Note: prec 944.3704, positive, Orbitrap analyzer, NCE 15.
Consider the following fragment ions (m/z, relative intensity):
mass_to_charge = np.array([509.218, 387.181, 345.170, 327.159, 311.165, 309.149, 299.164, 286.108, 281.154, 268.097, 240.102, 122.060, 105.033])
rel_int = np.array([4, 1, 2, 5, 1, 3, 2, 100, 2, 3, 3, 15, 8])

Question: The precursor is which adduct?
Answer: [M+H]+
Question: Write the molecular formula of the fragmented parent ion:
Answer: C50H58NO17+
Question: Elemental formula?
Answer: C50H57NO17
Question: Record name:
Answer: 10-Deacetyl-7-xylosyl Paclitaxel
Question: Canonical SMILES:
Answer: CC(=O)OC12COC1CC(OC1OCC(O)C(O)C1O)C1(C)C(=O)C(O)C3=C(C)C(OC(=O)C(O)C(NC(=O)c4ccccc4)c4ccccc4)CC(O)(C(OC(=O)c4ccccc4)C21)C3(C)C
